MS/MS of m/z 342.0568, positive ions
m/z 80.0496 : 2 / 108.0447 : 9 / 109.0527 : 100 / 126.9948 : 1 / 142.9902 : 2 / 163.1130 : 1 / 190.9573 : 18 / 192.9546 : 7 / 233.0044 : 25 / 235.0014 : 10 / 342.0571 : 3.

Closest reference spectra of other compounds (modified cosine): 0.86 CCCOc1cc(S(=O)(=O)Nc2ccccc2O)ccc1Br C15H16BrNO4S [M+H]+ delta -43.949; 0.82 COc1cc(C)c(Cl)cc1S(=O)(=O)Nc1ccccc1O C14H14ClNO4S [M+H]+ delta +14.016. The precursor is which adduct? [M+H]+. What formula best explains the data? C15H16ClNO4S. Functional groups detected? phenol, aniline nitrogen, sulfonamide, benzene ring, aryl chloride. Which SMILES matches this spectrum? CCCOc1cc(S(=O)(=O)Nc2ccccc2O)ccc1Cl. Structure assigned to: 4-chloro-N-(2-hydroxyphenyl)-3-propoxybenzene-1-sulfonamide. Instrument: Bruker timsTOF Pro 2. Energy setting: 20 eV. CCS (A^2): 182.2.
